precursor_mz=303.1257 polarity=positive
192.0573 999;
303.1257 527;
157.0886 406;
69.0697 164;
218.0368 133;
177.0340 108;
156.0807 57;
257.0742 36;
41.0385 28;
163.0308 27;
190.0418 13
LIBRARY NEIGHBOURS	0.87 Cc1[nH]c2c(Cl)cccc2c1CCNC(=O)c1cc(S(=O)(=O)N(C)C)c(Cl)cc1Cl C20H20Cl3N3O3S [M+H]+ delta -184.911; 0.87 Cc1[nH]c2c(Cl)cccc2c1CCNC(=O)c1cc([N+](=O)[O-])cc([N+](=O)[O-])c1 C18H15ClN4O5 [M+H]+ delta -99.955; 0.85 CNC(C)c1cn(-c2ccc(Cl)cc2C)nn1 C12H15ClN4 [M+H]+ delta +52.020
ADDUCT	[M+H]+
CANDIDATE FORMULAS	C8H15FN10S (-0.6 ppm), C17H19ClN2O (-0.6 ppm), C9H21Cl2FN6 (-1.5 ppm), C8H23N4O4PS (+2.2 ppm), C13H20FN2O3P (-3.8 ppm); 18 CHNOPSFCl formulas within 5 ppm
FORMULA	C17H19ClN2O
FRAGMENTS	218.0368 C12H9ClNO+, 192.0573 C11H11ClN+, 157.0886 C11H11N+, 156.0807 C11H10N+, 69.0697 C5H9+
RDBE	9
SMILES	Cc1[nH]c(-c2ccc(Cl)cc2)cc1C(=O)NC1CCCC1
INSTRUMENT	Orbitrap ID-X
COLLISION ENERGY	NCE 20/30/60 merged
